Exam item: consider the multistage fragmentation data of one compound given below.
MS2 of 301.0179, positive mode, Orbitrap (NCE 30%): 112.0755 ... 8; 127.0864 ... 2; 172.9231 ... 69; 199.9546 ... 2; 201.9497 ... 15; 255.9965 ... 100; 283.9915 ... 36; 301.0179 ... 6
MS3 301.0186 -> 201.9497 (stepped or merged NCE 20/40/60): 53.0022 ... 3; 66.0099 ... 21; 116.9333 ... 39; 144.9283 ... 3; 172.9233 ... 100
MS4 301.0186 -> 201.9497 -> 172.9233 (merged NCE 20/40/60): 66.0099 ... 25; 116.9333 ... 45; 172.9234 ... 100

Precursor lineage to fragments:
C11H14BrN2O3+ -(C5H9NO)-> C6H5BrNO2+ -(CH3N)-> C5H2BrO2+
{"adduct": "[M+H]+", "formula": "C11H13BrN2O3", "smiles": "NC(=O)C1CCN(C(=O)c2ccc(Br)o2)CC1"}
